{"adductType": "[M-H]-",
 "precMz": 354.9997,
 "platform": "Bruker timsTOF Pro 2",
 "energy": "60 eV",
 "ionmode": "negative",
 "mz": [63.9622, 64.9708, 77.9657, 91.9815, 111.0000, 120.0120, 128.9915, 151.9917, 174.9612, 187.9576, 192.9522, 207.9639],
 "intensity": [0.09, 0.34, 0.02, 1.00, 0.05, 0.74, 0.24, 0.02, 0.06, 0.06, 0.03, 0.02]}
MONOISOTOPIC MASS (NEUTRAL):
356.0068
Give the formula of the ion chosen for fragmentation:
C11H13ClFN2O4S2-
What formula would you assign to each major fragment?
187.9576 C6H3ClNO2S-, 128.9915 C6H3ClF-, 120.0120 C3H6NO2S-, 91.9815 CH2NO2S-, 64.9708 HO2S-, 63.9622 O2S-
Peak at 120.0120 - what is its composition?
C3H6NO2S-
What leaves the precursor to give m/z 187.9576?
C5H10FNO2S
What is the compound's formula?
C11H14ClFN2O4S2
In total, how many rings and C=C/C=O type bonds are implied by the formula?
5
Which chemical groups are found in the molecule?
sulfonamide, benzene ring, aryl fluoride, aryl chloride
Compound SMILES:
O=S(=O)(NCCN1CCCS1(=O)=O)c1cccc(Cl)c1F
Molecule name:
3-chloro-N-[2-(1,1-dioxo-1lambda6,2-thiazolidin-2-yl)ethyl]-2-fluorobenzene-1-sulfonamide
